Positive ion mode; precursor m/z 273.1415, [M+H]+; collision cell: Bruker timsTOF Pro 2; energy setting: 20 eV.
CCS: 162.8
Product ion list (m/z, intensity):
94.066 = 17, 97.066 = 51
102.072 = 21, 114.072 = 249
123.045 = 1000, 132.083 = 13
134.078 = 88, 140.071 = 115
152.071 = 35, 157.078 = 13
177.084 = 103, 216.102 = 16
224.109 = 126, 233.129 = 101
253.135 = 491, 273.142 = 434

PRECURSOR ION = C13H19F2N2O2+
FRAGMENTS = 253.135 C13H18FN2O2+; 224.109 C12H15FNO2+; 140.071 C7H10NO2+; 123.045 C7H7O2+; 114.072 C6H9FN+
FORMULA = C13H18F2N2O2
RDBE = 5
NAME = N-[(3,3-difluoropiperidin-4-yl)methyl]-3,5-dimethylfuran-2-carboxamide
SMILES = Cc1cc(C)c(C(=O)NCC2CCNCC2(F)F)o1
